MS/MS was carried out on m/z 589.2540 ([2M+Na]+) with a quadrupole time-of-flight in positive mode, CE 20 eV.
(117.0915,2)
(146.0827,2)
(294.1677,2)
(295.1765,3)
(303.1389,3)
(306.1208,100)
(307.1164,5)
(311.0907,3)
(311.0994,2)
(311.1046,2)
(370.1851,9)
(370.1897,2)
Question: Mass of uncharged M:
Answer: 283.1321
Question: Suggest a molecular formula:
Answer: C16H17N3O2
Question: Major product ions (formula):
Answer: 306.1208 C16H17N3NaO2+
Question: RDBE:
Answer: 10
Question: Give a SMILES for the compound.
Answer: O1CCN(C(=O)c2cncnc2-c2ccccc2)CC1C
